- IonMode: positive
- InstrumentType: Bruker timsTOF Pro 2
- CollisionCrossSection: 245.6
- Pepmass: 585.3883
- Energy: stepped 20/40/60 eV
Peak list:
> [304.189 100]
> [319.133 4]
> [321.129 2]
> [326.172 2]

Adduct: [2M+Na]+
Formula: C16H27NO3
Precursor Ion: C32H54N2NaO6+
Fragments: 304.189 C16H27NNaO3+
